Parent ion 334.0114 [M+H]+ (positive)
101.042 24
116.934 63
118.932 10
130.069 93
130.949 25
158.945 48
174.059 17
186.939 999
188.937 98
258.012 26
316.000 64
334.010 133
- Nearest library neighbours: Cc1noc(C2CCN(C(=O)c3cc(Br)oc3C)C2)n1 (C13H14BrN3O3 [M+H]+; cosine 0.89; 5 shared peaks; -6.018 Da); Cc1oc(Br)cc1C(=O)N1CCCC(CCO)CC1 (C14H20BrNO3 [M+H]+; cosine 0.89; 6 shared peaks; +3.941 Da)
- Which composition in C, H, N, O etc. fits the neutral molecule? C12H16BrNO3S
- Proposed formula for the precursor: C12H17BrNO3S+
- Can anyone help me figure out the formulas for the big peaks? 316.000 C12H15BrNO2S+, 186.939 C6H4BrO2+, 158.945 C5H4BrO+, 130.069 C6H12NS+, 116.934 C3H2Br+
- Structure, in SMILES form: Cc1oc(Br)cc1C(=O)N1CCS(=O)CC(C)C1
- Instrument: Bruker timsTOF Pro 2
- Which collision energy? 20/40/60 eV combined
- Collision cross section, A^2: 162.1
